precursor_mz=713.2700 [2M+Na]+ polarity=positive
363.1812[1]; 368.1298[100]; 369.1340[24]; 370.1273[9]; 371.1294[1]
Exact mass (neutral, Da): 345.1399
Best-fit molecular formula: C19H23NO3S
Instrument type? Bruker timsTOF Pro 2
CE: 40 eV
CCS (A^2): 266.2
